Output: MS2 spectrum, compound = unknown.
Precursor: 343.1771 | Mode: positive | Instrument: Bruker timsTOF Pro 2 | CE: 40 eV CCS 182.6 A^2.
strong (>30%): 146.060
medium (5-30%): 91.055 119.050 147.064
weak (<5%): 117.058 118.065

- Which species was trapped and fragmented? [M+H]+
- Formula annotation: C18H22N4O3
- Assigned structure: CCn1cc(OC2COCC2NCc2ccc(OC)c(C#N)c2)cn1
